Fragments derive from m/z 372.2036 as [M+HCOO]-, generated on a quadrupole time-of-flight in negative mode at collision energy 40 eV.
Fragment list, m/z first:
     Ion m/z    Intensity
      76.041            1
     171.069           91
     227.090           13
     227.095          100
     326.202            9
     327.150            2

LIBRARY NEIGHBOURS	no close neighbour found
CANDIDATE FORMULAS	C18H25N5O (-1.6 ppm), C15H31F2NO2S (+3.2 ppm), C15H26FN5O2 (-5.1 ppm), C12H30ClN5O3 (+5.1 ppm), C10H26FN7O4 (+7.2 ppm); 17 CHNOPSFCl formulas within 10 ppm
FORMULA	C18H25N5O
FRAGMENTS	227.095 C12H11N4O-, 171.069 C9H7N4-
SMILES	CC1CCCN(C(=O)NC2CCN(c3ccc(C#N)cn3)CC2)C1
